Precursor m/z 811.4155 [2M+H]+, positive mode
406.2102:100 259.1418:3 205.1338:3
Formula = C22H26F3N3O
Smiles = Cc1cncc(CCC(=O)N2CCCN(Cc3ccc(C(F)(F)F)cc3)CC2)c1
Instrument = Bruker timsTOF Pro 2
Collision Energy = stepped 20/40/60 eV
Ccs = 267.8
